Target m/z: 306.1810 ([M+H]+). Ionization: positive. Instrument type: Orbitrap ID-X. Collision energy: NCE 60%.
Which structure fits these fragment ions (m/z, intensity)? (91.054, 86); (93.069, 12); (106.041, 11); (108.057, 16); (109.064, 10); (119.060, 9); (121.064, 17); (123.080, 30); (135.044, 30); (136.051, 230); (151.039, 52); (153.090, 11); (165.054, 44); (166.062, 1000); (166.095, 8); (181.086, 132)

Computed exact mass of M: 305.1739. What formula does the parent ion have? C16H24N3O3+. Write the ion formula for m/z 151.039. C8H7O3+. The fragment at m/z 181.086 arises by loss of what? C6H11N3. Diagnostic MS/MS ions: 91.054 = benzyl/tropylium. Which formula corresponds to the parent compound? C16H23N3O3. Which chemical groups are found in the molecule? methoxy; secondary amine; benzene ring; imidazole. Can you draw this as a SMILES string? COc1ccc(CNCCCn2ccnc2)c(OC)c1OC.
